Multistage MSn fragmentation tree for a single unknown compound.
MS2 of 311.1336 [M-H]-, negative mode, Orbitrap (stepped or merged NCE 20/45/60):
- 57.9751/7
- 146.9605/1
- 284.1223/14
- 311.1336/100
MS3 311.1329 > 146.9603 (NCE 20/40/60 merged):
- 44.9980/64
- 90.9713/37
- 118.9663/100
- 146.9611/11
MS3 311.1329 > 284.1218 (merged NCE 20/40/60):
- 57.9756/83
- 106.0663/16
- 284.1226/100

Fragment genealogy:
C17H19N4S- -(CHN)-> C16H18N3S-
Formula: C17H20N4S
Smiles: Cc1cccc(NC2=NC(=S)N(CC#N)C23CCCCC3)c1
